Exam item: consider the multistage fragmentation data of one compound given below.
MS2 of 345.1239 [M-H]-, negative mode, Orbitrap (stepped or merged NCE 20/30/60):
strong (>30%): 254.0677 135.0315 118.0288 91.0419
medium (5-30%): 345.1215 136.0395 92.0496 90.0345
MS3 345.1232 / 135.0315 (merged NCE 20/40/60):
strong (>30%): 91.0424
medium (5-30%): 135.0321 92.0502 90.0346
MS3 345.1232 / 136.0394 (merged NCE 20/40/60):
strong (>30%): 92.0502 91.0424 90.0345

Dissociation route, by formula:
C21H17N2O3-, minus C14H12NO gives C7H5NO2-
C21H17N2O3-, minus C14H11NO gives C7H6NO2-
1. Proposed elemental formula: C21H18N2O3
2. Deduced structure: O=C(O)c1ccccc1NN=Cc1ccccc1OCc1ccccc1
